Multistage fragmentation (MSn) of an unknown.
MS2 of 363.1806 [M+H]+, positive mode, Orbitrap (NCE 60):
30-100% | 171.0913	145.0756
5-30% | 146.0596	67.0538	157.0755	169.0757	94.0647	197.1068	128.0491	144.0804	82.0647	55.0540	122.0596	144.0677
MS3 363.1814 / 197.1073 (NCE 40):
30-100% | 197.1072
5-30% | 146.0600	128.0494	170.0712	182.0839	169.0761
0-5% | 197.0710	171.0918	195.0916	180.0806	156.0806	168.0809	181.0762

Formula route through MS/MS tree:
C21H23N4O2+, minus C8H10N2O2 gives C13H13N2+
Provide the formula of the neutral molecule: C21H22N4O2. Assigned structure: O=C(c1onc2c1CCCC2)N1CCN(c2ccc3ccccc3n2)CC1.
